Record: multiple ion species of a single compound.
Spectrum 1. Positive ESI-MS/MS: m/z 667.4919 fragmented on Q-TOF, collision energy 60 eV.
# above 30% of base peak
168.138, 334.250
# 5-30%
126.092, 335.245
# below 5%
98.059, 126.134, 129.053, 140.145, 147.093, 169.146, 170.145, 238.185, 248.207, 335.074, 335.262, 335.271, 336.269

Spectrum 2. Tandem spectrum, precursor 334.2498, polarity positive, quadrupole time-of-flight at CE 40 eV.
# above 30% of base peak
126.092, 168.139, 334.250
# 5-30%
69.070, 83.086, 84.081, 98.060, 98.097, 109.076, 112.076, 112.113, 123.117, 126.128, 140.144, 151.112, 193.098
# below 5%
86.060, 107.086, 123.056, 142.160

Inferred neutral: 333.2423 from 667.4919 as [2M+H]+, 333.2425 from 334.2498 as [M+H]+
formula	C19H31N3O2
fragments	from the [2M+H]+ precursor, 334.250 C19H32N3O2+, 168.138 C10H18NO+, 126.092 C7H12NO+
smiles	CC(C)(C)C1CCCN(C(=O)C2CCOC2c2cnn(C)c2C)C1
